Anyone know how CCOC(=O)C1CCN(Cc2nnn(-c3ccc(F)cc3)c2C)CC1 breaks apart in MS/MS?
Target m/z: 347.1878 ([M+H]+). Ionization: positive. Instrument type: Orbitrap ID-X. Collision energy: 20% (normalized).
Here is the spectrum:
- m=347.1874 i=1000
- m=319.1818 i=235
- m=301.1462 i=164
- m=291.1507 i=24
- m=170.1177 i=155
- m=164.0870 i=27
- m=162.0714 i=905
- m=158.1176 i=73
- m=156.1019 i=42
- m=136.0558 i=30
